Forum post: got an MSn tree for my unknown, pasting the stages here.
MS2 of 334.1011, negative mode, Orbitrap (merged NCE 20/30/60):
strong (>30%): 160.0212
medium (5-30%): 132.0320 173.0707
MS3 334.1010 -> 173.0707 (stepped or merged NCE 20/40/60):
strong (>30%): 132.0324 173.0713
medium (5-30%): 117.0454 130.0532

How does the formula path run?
C19H16N3OS- -(C9H7NS)-> C10H9N2O-
{"adduct": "[M-H]-", "formula": "C19H17N3OS", "smiles": "O=c1[nH]c2ccccc2n1CCCSc1cccc2cccnc12"}
